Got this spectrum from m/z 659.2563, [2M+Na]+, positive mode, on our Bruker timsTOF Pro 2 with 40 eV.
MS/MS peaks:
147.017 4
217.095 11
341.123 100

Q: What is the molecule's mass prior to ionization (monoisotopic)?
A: 318.1328
Q: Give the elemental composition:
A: C15H18N4O4
Q: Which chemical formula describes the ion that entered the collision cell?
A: C30H36N8NaO8+
Q: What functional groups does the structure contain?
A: nitro; urea; benzene ring
Q: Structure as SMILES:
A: Cc1cc(NC(=O)N(Cc2ccc([N+](=O)[O-])cc2)C(C)C)no1
Q: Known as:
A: 3-(5-methyl-1,2-oxazol-3-yl)-1-[(4-nitrophenyl)methyl]-1-(propan-2-yl)urea
